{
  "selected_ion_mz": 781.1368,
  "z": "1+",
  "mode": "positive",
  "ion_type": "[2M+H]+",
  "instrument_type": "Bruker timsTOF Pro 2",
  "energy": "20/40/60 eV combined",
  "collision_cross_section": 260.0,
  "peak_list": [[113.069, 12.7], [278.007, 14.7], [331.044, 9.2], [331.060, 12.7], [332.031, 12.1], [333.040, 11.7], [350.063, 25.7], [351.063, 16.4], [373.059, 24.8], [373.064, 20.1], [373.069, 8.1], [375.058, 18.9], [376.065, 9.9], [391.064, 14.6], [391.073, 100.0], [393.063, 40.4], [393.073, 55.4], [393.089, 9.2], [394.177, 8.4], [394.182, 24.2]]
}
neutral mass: 390.0652
formula: C15H19ClN2O6S
smiles: CC(=O)NCC1CN(S(=O)(=O)c2cc(C(=O)O)cc(C)c2Cl)CCO1
